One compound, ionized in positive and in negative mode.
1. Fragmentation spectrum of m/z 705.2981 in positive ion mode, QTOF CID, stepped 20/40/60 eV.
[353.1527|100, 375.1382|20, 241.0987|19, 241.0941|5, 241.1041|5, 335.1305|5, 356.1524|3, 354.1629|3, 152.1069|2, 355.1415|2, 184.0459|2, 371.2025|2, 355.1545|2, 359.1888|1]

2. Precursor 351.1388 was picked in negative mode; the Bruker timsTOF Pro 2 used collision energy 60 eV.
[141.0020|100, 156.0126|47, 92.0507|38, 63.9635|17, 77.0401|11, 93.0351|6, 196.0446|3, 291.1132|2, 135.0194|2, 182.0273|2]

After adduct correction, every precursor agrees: 352.1454 from 705.2981 as [2M+H]+, 352.1461 from 351.1388 as [M-H]-.
- Predicted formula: C17H24N2O4S
- Peak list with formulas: from the [M-H]- precursor, 156.0126 C6H6NO2S-; 141.0020 C6H5O2S-; 92.0507 C6H6N-; 77.0401 C6H5-; 63.9635 O2S-
- Give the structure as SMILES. O=C(O)CC1(CN2CCCN(S(=O)(=O)c3ccccc3)CC2)CC1
